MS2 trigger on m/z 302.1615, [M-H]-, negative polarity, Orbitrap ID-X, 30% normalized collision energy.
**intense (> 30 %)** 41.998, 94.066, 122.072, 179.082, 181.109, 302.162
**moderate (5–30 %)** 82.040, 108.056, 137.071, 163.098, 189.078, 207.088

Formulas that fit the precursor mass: C10H22ClN9 (+0.4 ppm), C14H25NO6 (+1.9 ppm), C15H21N5O2 (-2.5 ppm), C7H23ClFN9O (-3.4 ppm); 7 CHNOPSFCl formulas within 5 ppm
From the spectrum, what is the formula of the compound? C15H21N5O2
Assigned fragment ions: 207.088 C9H11N4O2-; 181.109 C8H13N4O-; 179.082 C9H11N2O2-; 163.098 C8H11N4-; 137.071 C7H9N2O-; 122.072 C6H8N3-; 94.066 C6H8N-; 41.998 CNO-
Structurally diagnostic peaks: 41.998 = cyanate
Can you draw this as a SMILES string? Cc1cc(C)c(C(=O)NCC2CCC(c3n[nH]c(C)n3)O2)[nH]1
Library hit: 3,5-dimethyl-N-{[(2R,5S)-5-(3-methyl-1H-1,2,4-triazol-5-yl)oxolan-2-yl]methyl}-1H-pyrrole-2-carboxamide
